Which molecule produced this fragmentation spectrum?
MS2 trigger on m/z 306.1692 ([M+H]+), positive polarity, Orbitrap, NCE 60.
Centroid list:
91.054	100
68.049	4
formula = C17H23NO4
groups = ester; tertiary amine; benzene ring; pyrrolidine
smiles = CCOC(=O)C1CCC(C(=O)OCC)N1Cc1ccccc1
